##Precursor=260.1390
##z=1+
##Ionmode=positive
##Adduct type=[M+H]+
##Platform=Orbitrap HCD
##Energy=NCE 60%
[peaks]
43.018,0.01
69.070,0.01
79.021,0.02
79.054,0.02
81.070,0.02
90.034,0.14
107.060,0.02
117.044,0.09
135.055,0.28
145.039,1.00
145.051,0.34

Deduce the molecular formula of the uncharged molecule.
C14H17N3O2
Output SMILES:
c1(C(=O)N2CCC(CO)CC2)ccc2[nH]ncc2c1
